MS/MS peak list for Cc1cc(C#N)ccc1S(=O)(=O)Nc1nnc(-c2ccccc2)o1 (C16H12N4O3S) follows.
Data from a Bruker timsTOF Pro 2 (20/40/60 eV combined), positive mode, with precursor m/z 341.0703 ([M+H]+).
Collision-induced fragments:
M (5-30%): 91.0422, 144.0562, 180.0121
S (30-100%): 89.0391, 116.0502, 118.0532, 161.0593, 341.0708
CCS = 182.6
